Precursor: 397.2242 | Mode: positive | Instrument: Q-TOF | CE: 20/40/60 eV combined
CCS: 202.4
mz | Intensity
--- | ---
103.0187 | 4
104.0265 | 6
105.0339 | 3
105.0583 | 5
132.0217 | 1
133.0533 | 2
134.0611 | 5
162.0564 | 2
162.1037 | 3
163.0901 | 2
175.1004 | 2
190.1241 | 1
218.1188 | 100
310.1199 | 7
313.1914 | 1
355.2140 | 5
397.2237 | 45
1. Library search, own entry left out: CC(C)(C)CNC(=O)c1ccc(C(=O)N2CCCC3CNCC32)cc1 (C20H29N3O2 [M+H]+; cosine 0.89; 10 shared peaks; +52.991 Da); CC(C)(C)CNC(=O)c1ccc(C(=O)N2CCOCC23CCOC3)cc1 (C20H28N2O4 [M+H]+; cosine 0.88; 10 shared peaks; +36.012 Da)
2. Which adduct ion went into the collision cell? [M+H]+
3. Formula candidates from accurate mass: C22H28N4O3 (+2.0 ppm), C20H30F2N4S (+2.5 ppm), C21H33ClN2O3 (-2.6 ppm), C17H26F2N8O (-7.2 ppm), C15H33N4O6P (+8.0 ppm); 63 CHNOPSFCl formulas within 10 ppm
4. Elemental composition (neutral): C22H28N4O3
5. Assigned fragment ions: 310.1199 C17H16N3O3+; 218.1188 C13H16NO2+; 105.0583 C7H7N+
6. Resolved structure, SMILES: Cc1nnc(C23CCC2CCN3C(=O)c2ccc(C(=O)NCC(C)(C)C)cc2)o1
